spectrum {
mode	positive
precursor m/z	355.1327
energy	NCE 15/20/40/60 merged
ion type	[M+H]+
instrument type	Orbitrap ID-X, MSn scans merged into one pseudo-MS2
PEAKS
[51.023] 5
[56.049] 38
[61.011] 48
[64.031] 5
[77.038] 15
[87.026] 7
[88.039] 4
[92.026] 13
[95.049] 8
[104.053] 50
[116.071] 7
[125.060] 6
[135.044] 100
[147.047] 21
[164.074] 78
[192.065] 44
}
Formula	C16H22N2O5S
Rdbe	7
Name	methyl N-((4-methoxyphenyl)carbonyl)glycylmethioninate
Smiles	COC(=O)C(CCSC)NC(=O)CNC(=O)c1ccc(OC)cc1
